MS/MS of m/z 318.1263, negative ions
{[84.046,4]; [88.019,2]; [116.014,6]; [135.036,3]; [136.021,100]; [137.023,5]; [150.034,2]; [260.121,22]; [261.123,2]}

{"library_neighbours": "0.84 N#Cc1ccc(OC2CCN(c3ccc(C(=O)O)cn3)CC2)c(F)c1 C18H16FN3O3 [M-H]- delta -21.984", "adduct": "[M-H]-", "formula": "C16H18FN3O3", "smiles": "N#Cc1ccc(OCC(=O)NCCCN2CCCC2=O)cc1F", "instrument": "Bruker timsTOF Pro 2", "collision_energy": "20/40/60 eV combined", "ccs": "174.7"}
